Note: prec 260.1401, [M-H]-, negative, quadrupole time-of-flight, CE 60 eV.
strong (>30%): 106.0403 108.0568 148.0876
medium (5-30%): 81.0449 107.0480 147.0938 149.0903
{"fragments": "148.0876 C8H10N3-; 147.0938 C9H11N2-; 108.0568 C5H6N3-; 106.0403 C5H4N3-", "formula": "C14H19N3O2", "smiles": "O=C(O)C1(C)CCN(c2cc(C)nc(C3CC3)n2)C1", "name": "1-(2-cyclopropyl-6-methylpyrimidin-4-yl)-3-methylpyrrolidine-3-carboxylic acid"}
